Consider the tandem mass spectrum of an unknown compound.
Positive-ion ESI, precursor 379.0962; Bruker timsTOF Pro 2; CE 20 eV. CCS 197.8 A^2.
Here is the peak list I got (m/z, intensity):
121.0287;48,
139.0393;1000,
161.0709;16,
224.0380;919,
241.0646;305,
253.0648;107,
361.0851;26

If [M+H]+ is correct, the neutral compound is 379.0962 - 1.0073 = 378.0889 Da.
Taking C17H18N2O6S from the 163 candidates at 10 ppm (+1.0 ppm error, RDBE 10).
Reading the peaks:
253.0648 C11H13N2O3S+, loss of C6H6O3
241.0646 C10H13N2O3S+, loss of C7H6O3
224.0380 C10H10NO3S+, loss of C7H9NO3
139.0393 C7H7O3+, loss of C10H12N2O3S
121.0287 C7H5O2+, loss of C10H14N2O4S
Q: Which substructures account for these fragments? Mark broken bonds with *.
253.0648 *CNC(=O)c1ccc(N2CCCS2(=O)=O)cc1
241.0646 *NC(=O)c1ccc(N2CCCS2(=O)=O)cc1
224.0380 *C(=O)c1ccc(N2CCCS2(=O)=O)cc1
139.0393 *Cc1cc(C(=O)O)c(C)o1
The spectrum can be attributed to 5-({[4-(1,1-dioxo-1lambda6,2-thiazolidin-2-yl)phenyl]formamido}methyl)-2-methylfuran-3-carboxylic acid, C17H18N2O6S, Cc1oc(CNC(=O)c2ccc(N3CCCS3(=O)=O)cc2)cc1C(=O)O.
